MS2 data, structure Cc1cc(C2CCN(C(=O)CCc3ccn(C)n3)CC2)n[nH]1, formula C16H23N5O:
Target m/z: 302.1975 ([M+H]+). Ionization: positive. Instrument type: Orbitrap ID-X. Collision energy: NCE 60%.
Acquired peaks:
**DOMINANT** 95.060 [C5H7N2+], 109.076 [C6H9N2+]
**INTERMEDIATE** 137.071 [C7H9N2O+]
**MINOR** 164.118 [C9H14N3+], 166.134 [C9H16N3+], 68.049 [C4H6N+]
